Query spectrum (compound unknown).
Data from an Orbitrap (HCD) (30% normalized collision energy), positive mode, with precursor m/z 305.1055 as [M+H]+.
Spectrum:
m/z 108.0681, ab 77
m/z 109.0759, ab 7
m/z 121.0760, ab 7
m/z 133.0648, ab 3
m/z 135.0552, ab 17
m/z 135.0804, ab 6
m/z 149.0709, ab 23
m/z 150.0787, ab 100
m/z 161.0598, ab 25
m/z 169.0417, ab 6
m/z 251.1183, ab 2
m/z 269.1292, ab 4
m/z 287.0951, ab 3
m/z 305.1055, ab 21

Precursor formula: C16H18ClN2O2+
Q: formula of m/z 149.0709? C8H9N2O+
Molecular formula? C16H17ClN2O2
Groups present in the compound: amide; benzene ring; pyridine; aryl chloride
Top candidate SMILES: c1cc(C)nc(NC(=O)COc2c(C)cc(C)cc2Cl)c1
